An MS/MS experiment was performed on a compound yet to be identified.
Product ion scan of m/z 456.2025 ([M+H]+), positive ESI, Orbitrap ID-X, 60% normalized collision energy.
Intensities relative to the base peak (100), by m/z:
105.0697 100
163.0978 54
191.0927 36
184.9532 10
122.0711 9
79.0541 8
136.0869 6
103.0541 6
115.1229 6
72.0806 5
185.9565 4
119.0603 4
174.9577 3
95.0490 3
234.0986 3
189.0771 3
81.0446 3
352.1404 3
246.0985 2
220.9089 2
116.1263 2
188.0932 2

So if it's [M+H]+, the molecule itself is 456.2025 - 1.0073 = 455.1952 Da.
Accurate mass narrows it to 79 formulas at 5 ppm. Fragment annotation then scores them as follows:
C26H25N5O3 -1.1 ppm, 92%
C17H27FN9O3P -1.4 ppm, 92%
C18H27ClFN9O2 -1.8 ppm, 92%
Tie-break: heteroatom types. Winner C26H25N5O3 (-1.1 ppm, RDBE 17); runner-up C17H27FN9O3P needs more element kinds.
Key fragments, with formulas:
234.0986 C10H12N5O2+, loss of C16H14O
105.0697 C8H9+, loss of C18H17N5O3
103.0541 C8H7+, loss of C18H19N5O3
79.0541 C6H7+, loss of C20H19N5O3
Each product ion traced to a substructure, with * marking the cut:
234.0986 *n1c(=O)c2c(nc3n(*)c(C)c(C)n23)n(C)c1=O
105.0697 *C(C)c1ccccc1
103.0541 *C(C)c1ccccc1
Hence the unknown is Cc1c(C)n2c3c(=O)n(CC(=O)c4ccccc4)c(=O)n(C)c3nc2n1C(C)c1ccccc1, corresponding to C26H25N5O3.
